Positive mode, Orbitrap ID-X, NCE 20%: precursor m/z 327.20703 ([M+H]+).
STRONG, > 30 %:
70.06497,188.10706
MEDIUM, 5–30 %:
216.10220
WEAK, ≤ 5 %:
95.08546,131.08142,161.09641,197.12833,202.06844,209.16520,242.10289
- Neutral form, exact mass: 326.1994
- Elemental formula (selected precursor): C20H27N2O2+
- Formula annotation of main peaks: 216.10220 C13H14NO2+; 188.10706 C12H14NO+; 70.06497 C4H8N+
- The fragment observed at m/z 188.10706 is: C12H14NO+
- Determine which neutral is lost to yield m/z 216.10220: C7H13N
- What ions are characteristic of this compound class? 70.06497 = pyrrolinium (proline/pyrrolidine immonium)
- Proposed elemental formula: C20H26N2O2
- In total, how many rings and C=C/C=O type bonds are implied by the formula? 9
- Annotated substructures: amide, benzene ring, pyrrolidine
- Structure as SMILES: O=C(NCC1(C2CC2)CC1)C1CCCN1C(=O)Cc1ccccc1
